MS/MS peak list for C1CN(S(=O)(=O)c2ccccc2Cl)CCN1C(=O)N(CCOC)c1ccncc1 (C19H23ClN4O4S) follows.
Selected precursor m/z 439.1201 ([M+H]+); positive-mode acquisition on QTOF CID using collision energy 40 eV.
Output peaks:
174.962 100
344.084 86
286.042 53
287.029 31
111.000 30
139.006 14
439.121 13
127.050 13
110.072 10
338.074 10
121.076 9
121.040 9
261.046 7
158.967 7
300.058 7
83.061 6
Collision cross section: 197.0
